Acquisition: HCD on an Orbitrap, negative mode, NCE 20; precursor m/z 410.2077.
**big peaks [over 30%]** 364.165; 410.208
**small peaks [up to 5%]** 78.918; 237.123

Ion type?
[M-H]-
Neutral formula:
C23H29N3O4
Product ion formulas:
364.165 C21H22N3O3-
Which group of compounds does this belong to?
Indoles and derivatives
Structural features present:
ester; amide; methoxy; benzene ring; indole
Enter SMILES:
c12cc(OC)ccc1[nH]cc2CCNC(=O)CCc1[nH]c(C)c(C(=O)OCC)c1C
Structure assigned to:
ETHYL 5-(2-{[2-(5-METHOXY-1H-INDOL-3-YL)ETHYL]CARBAMOYL}ETHYL)-2,4-DIMETHYL-1H-PYRROLE-3-CARBOXYLATE
